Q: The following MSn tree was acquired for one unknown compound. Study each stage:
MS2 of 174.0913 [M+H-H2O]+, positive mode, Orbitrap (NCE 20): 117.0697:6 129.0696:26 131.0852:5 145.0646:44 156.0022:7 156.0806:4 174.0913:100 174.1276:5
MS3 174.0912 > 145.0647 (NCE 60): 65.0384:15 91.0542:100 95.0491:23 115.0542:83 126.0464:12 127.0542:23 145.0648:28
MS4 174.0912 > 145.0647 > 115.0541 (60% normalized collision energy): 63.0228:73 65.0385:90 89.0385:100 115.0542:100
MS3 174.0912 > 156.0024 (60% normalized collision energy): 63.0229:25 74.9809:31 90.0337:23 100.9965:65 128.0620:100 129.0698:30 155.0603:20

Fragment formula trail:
C11H12NO+ -(CH3N)-> C10H9O+ -(CH2O)-> C9H7+
Q: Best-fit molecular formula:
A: C11H13NO2
Q: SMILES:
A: C1(c2ccccc2)CNCC1C(=O)O
